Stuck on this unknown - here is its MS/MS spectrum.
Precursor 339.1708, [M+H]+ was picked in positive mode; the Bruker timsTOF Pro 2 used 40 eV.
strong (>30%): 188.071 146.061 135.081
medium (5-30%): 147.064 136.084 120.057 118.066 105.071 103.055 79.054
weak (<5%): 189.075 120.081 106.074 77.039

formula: C20H22N2O3
smiles: c1cc(OC)ccc1CCNC(=O)c1ccc2c(c1)CCN2C(C)=O
